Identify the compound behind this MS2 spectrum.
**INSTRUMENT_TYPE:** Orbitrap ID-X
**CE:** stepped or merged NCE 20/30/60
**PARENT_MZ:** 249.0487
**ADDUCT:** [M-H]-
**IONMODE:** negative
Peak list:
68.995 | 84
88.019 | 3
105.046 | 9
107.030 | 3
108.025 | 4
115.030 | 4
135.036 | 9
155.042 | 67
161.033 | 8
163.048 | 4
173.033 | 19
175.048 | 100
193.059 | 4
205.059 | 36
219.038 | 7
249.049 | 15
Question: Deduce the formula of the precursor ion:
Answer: C9H8F3N2O3-
Question: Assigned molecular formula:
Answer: C9H9F3N2O3
Question: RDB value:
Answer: 5
Question: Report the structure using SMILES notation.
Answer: c12c(c(C(F)(F)F)nn1CC(=O)O)COCC2
